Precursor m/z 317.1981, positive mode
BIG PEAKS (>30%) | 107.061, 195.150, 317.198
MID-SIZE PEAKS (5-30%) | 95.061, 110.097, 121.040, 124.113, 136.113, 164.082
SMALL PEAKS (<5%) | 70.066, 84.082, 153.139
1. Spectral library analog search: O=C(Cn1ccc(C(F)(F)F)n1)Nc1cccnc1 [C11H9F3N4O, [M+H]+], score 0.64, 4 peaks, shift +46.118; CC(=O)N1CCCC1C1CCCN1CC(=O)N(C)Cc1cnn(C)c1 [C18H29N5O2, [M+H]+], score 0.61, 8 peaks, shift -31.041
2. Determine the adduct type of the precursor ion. [M+H]+
3. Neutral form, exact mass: 316.1899
4. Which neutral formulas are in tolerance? C12H27F3N4S (-0.1 ppm), C17H24N4O2 (+2.8 ppm), C11H26F2N4O4 (-4.4 ppm), C12H24F4N4O (+7.0 ppm), C14H28N4O2S (-7.8 ppm); 19 CHNOPSFCl formulas within 10 ppm
5. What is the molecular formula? C17H24N4O2
6. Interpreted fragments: 195.150 C11H19N2O+, 164.082 C8H10N3O+, 136.113 C9H14N+, 124.113 C8H14N+, 121.040 C6H5N2O+, 110.097 C7H12N+, 107.061 C6H7N2+, 95.061 C5H7N2+
7. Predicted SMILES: CC(=O)N1CCCC1C1CCCN1CC(=O)Nc1cccnc1
8. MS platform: Bruker timsTOF Pro 2
9. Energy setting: 20/40/60 eV combined
10. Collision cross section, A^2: 178.9
